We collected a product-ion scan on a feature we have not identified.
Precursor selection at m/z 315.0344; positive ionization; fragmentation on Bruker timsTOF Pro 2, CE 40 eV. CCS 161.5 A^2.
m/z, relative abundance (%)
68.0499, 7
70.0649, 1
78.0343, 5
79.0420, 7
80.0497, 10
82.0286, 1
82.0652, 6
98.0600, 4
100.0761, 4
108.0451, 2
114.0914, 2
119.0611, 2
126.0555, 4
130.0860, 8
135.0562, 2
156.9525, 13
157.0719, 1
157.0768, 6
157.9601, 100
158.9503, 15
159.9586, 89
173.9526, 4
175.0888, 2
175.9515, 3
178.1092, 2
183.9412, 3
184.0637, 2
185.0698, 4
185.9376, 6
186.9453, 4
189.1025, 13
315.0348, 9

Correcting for [M+H]+, the parent compound comes out at 315.0344 - 1.0073 = 314.0271 Da.
Elemental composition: C12H15BrN2O3, +1.7 ppm, RDBE 6.
The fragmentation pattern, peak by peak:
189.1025 C11H13N2O+, loss of CH3BrO2
157.9601 C5H5BrN+, loss of C7H11NO3
156.9525 C5H4BrN+, loss of C7H12NO3
130.0860 C6H12NO2+, loss of C6H4BrNO
80.0497 C5H6N+, loss of C7H10BrNO3
79.0420 C5H5N+, loss of C7H11BrNO3
68.0499 C4H6N+, loss of C8H10BrNO3
Note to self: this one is COC1CC(CO)N(C(=O)c2ccncc2Br)C1, C12H15BrN2O3.
